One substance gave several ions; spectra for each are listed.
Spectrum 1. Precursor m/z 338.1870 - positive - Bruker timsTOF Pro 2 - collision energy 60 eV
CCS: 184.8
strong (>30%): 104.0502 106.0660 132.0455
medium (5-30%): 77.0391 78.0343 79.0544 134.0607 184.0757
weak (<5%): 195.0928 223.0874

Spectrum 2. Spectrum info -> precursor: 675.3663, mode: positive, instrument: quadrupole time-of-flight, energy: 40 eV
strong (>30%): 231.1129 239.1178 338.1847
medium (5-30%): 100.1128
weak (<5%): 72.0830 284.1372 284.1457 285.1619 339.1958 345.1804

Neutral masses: 337.1797 from 338.1870 as [M+H]+; 337.1795 from 675.3663 as [2M+H]+.
FORMULA: C20H23N3O2
FRAGMENTS: from the [2M+H]+ precursor, 338.1847 C20H24N3O2+, 239.1178 C15H15N2O+, 231.1129 C13H15N2O2+
SMILES: c1(C(=O)N(C)c2ccccc2)cccc(NCC(=O)NCC2CC2)c1
